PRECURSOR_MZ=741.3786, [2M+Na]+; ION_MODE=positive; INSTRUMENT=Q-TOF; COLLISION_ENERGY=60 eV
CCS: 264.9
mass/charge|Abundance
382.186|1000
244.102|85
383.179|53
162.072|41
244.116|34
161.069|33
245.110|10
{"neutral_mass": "359.1957", "formula": "C18H25N5O3", "fragments": "382.186 C18H25N5NaO3+, 161.069 C7H10N2NaO+", "groups": "amide; methoxy; imidazole; pyrazole", "smiles": "COC1(c2nccn2C)CN(C(=O)c2nn(C)c3c2CC(C)OC3C)C1"}
